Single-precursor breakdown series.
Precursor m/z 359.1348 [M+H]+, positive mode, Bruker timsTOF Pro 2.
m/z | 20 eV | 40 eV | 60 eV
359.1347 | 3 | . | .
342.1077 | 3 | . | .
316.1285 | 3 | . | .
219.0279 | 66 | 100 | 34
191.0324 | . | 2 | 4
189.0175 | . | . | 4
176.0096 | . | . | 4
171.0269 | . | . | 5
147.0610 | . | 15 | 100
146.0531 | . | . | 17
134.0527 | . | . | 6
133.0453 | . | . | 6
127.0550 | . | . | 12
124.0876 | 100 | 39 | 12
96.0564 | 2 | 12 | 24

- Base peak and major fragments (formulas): 219.0279 C12H8FOS+
- what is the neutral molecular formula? C18H19FN4OS
- Best-matching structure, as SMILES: CCn1nc(C)c(CNC(=O)c2cc(-c3ccc(F)cc3)c(C)s2)n1
- Name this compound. N-[(2-ethyl-5-methyl-2H-1,2,3-triazol-4-yl)methyl]-4-(4-fluorophenyl)-5-methylthiophene-2-carboxamide
